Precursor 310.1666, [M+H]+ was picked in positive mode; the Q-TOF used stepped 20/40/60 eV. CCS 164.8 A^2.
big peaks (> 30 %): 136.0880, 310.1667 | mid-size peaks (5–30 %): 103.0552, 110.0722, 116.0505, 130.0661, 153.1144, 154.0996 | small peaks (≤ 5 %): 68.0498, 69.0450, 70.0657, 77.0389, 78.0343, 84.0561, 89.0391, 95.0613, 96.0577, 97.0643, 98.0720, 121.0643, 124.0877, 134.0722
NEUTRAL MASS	309.1590
CANDIDATE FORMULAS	C17H19N5O (+1.2 ppm), C14H20FN5O2 (-2.5 ppm), C13H27NO5S (-5.4 ppm), C14H23N5OS (-9.7 ppm), C17H24FNOS (+9.9 ppm); 21 CHNOPSFCl formulas within 10 ppm
FORMULA	C17H19N5O
FRAGMENTS	153.1144 C7H13N4+, 136.0880 C7H10N3+, 130.0661 C9H8N+, 110.0722 C5H8N3+, 103.0552 C8H7+
SMILES	Cc1nnc2n1CC(NC(=O)CCc1ccc(C#N)cc1)CC2
